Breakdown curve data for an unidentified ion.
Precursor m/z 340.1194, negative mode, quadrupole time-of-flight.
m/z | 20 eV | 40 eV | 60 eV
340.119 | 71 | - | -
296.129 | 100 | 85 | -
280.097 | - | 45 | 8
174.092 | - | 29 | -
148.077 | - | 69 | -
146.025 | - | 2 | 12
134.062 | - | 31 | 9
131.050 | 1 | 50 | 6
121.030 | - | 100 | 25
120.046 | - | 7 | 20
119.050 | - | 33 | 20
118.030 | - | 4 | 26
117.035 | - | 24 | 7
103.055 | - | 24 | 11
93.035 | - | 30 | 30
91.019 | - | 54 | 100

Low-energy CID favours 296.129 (C18H18NO3-), whereas high-energy CID favours 91.019 (C6H3O-).
ADDUCT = [M-H]-
FRAGMENTS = 296.129 C18H18NO3-; 280.097 C17H14NO3-; 174.092 C11H12NO-; 148.077 C9H10NO-; 146.025 C8H4NO2-; 134.062 C8H8NO-; 131.050 C9H7O-; 121.030 C7H5O2-
FORMULA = C19H19NO5
SMILES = CC(NC(=O)CCc1ccccc1C(=O)O)c1ccc2c(c1)OCO2
NAME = 2-(2-{[1-(1,3-dioxaindan-5-yl)ethyl]carbamoyl}ethyl)benzoic acid
